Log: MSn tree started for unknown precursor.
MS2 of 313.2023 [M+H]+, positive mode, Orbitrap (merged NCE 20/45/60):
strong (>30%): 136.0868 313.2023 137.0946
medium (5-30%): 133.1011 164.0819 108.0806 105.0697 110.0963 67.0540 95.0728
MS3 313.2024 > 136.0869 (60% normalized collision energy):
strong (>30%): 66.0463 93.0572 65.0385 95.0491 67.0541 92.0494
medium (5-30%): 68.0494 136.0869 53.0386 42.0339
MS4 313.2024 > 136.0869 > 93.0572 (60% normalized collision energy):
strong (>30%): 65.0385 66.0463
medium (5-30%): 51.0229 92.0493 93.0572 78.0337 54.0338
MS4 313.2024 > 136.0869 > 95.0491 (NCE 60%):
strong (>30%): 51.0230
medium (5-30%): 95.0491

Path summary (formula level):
C18H25N4O+ -(C11H15NO)-> C7H10N3+ -(CH3N2)-> C6H7N+
Determine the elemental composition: C18H24N4O
Any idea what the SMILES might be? CCc1ccc(CCNC(=O)C2CCCc3nnn(C)c32)cc1
